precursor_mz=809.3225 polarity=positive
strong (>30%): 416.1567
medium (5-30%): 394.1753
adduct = [2M+Na]+
formula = C20H22F3N3O2
precursor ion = C40H44F6N6NaO4+
instrument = Bruker timsTOF Pro 2
collision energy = 20 eV
ccs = 265.5
